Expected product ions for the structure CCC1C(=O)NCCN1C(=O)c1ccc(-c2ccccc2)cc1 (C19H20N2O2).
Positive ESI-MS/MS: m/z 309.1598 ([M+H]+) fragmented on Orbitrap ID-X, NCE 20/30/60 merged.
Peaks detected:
dominant	181.0645 [C13H9O+], 224.1068 [C15H14NO+], 281.1647 [C18H21N2O+]
intermediate	137.0595, 152.0618 [C12H8+], 153.0696 [C12H9+], 165.0909, 309.1596 [C19H21N2O2+]
minor	171.0800 [C12H11O+]
